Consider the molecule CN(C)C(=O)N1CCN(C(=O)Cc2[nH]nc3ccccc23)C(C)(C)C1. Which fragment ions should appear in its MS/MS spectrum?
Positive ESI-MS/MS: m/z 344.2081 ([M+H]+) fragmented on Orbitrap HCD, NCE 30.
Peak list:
98.0965 193 C6H12N+
141.1023 448 C7H13N2O+
143.1180 81 C7H15N2O+
159.0554 183 C9H7N2O+
169.1338 99 C9H17N2O+
186.1602 311 C9H20N3O+
202.0976 327 C11H12N3O+
255.1605 999 C15H19N4+
